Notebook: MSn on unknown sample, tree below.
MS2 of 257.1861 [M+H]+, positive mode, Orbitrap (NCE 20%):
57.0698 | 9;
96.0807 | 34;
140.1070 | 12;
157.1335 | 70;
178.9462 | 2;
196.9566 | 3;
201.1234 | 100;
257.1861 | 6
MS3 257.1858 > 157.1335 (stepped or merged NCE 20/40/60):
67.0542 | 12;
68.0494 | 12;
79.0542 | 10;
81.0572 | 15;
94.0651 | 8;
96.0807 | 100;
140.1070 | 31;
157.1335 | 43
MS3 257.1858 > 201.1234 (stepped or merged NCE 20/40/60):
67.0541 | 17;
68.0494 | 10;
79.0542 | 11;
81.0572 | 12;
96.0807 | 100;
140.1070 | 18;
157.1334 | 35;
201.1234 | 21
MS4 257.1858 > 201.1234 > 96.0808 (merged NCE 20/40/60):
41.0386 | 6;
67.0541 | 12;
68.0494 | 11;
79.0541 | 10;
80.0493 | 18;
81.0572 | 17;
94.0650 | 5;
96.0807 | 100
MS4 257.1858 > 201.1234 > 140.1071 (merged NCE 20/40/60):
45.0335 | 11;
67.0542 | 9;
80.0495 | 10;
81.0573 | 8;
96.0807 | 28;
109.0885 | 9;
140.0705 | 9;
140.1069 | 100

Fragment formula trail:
C13H25N2O3+ -(C5H8O2)-> C8H17N2O+
C13H25N2O3+ -(C4H8)-> C9H17N2O3+ -(C3H7NO3)-> C6H10N+
C13H25N2O3+ -(C4H8)-> C9H17N2O3+ -(CH3NO2)-> C8H14NO+
Formula: C13H24N2O3
Smiles: CC(C)(C)OC(=O)N1CCC2(CC1)CNCCO2
